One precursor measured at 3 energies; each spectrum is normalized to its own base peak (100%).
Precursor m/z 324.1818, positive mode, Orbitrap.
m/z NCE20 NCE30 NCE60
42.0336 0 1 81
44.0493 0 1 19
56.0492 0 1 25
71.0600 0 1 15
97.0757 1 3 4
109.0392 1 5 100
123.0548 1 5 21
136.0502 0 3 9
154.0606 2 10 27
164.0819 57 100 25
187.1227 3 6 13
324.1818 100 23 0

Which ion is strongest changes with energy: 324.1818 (C18H22N5O+) at the low end, 109.0392 (C5H5N2O+) at the high end.
Question: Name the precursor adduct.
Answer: [M+H]+
Question: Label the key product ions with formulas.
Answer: 187.1227 C12H15N2+; 164.0819 C8H10N3O+; 123.0548 C6H7N2O+; 109.0392 C5H5N2O+; 56.0492 C3H6N+; 44.0493 C2H6N+; 42.0336 C2H4N+
Question: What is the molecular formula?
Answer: C18H21N5O
Question: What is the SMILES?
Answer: c1(C(C)C)nc2ccccc2n1C1CN(c2cc(=O)n(C)cn2)C1
